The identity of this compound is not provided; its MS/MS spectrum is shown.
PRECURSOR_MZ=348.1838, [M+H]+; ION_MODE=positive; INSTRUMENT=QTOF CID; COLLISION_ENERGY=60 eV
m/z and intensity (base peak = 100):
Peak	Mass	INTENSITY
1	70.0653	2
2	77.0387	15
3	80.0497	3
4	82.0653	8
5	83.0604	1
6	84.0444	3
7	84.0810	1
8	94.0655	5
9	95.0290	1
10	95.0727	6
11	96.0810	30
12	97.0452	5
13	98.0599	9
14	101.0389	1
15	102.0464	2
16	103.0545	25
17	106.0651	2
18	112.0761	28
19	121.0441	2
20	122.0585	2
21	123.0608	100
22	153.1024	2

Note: [M+H]+ assumed; M = 348.1838 - 1.0073 = 347.1765 Da.
Taking C17H22FN5O2 from the 40 candidates at 10 ppm (+2.2 ppm error, RDBE 9).
Top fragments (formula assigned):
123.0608 C8H8F+, loss of C9H15N5O2
112.0761 C6H10NO+, loss of C11H13FN4O
103.0545 C8H7+, loss of C9H16FN5O2
98.0599 C5H8NO+, loss of C12H15FN4O
96.0810 C6H10N+, loss of C11H13FN4O2
82.0653 C5H8N+, loss of C12H15FN4O2
77.0387 C6H5+, loss of C11H18FN5O2; phenyl
Everything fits C(C(=O)NCc1ccc(C)c(F)c1)N1CCC(O)(Cn2ccnn2)C1, a C17H22FN5O2 molecule.
